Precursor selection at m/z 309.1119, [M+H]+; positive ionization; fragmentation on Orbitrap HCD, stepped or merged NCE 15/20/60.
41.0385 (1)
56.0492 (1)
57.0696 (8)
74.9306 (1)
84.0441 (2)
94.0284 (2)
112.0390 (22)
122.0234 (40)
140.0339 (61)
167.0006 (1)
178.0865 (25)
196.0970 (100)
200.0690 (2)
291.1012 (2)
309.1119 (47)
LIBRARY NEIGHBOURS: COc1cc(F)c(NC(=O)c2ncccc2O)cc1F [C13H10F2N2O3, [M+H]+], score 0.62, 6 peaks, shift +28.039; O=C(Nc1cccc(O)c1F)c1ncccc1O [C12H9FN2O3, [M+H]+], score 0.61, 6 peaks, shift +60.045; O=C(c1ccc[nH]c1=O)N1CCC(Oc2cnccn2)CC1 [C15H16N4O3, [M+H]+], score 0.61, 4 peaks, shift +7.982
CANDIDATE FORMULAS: C14H17ClN4O2 (+2.0 ppm), C14H16F4O3 (+3.5 ppm), C12H13F5N4 (-4.6 ppm); 30 CHNOPSFCl formulas within 5 ppm
FORMULA: C14H17ClN4O2
FRAGMENTS: 178.0865 C10H12NO2+, 122.0234 C6H4NO2+, 57.0696 C4H9+
SMILES: Cc1[nH]nc(NC(=O)c2cccn(CC(C)C)c2=O)c1Cl
